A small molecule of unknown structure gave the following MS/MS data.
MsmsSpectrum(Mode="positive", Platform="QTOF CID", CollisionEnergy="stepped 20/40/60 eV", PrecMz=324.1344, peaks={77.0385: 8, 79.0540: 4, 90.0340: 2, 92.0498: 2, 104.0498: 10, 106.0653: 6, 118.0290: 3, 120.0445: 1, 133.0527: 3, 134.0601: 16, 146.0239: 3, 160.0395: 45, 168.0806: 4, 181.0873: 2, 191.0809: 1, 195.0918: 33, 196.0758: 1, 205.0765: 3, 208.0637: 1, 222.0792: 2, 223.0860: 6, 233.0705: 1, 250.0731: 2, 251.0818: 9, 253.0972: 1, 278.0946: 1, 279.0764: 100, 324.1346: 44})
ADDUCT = [M+H]+
NEUTRAL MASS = 323.1270
NEUTRAL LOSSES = C2H7N (dimethylamine or ethylamine) to 279.0764
FORMULA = C18H17N3O3
RDBE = 12
GROUPS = amide; benzene ring; pyridine; furan
SMILES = CCNC(=O)c1cccc(NC(=O)c2cc3nc(C)ccc3o2)c1
